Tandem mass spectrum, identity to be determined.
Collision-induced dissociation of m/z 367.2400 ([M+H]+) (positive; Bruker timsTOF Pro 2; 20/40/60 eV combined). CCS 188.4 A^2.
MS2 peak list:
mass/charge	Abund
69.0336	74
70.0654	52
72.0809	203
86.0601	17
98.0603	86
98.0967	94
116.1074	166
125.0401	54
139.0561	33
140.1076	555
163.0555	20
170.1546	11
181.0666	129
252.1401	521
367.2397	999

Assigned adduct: [M+H]+. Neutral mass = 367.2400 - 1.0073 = 366.2327 Da.
The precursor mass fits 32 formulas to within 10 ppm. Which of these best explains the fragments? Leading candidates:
C20H31FN2O3 +2.3 ppm, 100%
C12H30N8O5 -3.3 ppm, 95%
C16H30N8S +3.6 ppm, 95%
C23H30N2O2 +5.4 ppm, 100%
The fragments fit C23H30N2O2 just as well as C20H31FN2O3, but the true formula is C20H31FN2O3 (+2.3 ppm, RDBE 6).
How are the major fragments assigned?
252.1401 C14H19FNO2+, loss of C6H13NO
181.0666 C10H10FO2+, loss of C10H22N2O
140.1076 C8H14NO+, loss of C12H18FNO2
116.1074 C6H14NO+, loss of C14H18FNO2
98.0967 C6H12N+, loss of C14H20FNO3
98.0603 C5H8NO+, loss of C15H24FNO2
72.0809 C4H10N+, loss of C16H22FNO3
Product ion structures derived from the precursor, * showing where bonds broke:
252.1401 *C(C)(C)CNC(=O)CCCOc1ccccc1F
181.0666 *C(=O)CCCOc1ccccc1F
116.1074 *N1CC(C)OC(C)C1
72.0809 *NCC(*)(C)C
Assigned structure CC1CN(C(C)(C)CNC(=O)CCCOc2ccccc2F)CC(C)O1; molecular formula C20H31FN2O3.
